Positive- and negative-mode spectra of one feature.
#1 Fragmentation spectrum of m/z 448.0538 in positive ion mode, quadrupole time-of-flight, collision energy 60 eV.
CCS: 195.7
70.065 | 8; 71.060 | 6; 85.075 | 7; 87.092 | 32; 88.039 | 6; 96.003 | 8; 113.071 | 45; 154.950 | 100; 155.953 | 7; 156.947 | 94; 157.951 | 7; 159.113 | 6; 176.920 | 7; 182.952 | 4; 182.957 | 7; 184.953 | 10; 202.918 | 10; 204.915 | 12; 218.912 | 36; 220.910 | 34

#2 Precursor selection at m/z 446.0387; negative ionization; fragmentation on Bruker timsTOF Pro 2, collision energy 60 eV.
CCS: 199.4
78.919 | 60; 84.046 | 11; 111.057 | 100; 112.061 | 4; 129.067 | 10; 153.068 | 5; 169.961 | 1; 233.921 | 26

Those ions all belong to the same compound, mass 447.0465 from 448.0538 as [M+H]+; 447.0460 from 446.0387 as [M-H]-.
1. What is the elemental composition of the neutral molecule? C16H22BrN3O5S
2. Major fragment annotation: from the [M+H]+ precursor, 218.912 C6H4BrO2S+, 202.918 C6H4BrOS+, 154.950 C6H4Br+, 113.071 C5H9N2O+, 87.092 C4H11N2+
3. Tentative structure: CCOC(=O)N1CCN(C(=O)CCNS(=O)(=O)c2ccc(Br)cc2)CC1
